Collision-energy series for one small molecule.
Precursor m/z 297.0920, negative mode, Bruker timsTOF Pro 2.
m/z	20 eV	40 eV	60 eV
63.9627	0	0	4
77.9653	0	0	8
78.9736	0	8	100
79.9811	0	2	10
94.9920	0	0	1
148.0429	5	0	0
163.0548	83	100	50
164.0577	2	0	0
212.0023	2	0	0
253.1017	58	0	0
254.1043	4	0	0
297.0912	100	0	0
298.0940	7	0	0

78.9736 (HNO2S-) becomes the base peak at high energy, while 297.0912 (C13H17N2O4S-) holds that role at low energy.
Q: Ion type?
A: [M-H]-
Q: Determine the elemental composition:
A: C13H18N2O4S
Q: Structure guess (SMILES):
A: c1(CNS(=O)(=O)N2CCC(C)C2)ccc(C(=O)O)cc1
